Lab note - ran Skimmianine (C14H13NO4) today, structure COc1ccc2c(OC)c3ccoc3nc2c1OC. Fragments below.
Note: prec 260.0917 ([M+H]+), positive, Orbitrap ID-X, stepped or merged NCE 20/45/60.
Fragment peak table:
#m/z,rel. int.
128.0495,34
156.0445,91
169.0526,23
170.0605,21
184.0396,258
198.0552,25
199.0630,256
201.0424,65
202.0501,87
212.0347,23
216.0660,115
227.0581,527
230.0453,65
244.0609,47
245.0686,96
260.0919,1000
